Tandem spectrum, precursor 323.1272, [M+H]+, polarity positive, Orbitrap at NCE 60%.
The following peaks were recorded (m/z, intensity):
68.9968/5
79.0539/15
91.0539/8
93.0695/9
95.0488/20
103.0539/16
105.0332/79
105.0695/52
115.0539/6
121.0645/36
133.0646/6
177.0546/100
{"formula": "C20H18O4", "groups": "ketone, benzene ring", "smiles": "c1(=O)cc(C)c2ccc(OC(CC)C(=O)c3ccccc3)cc2o1", "name": "7-(1-benzoylpropoxy)-4-methyl-2H-chromen-2-one"}
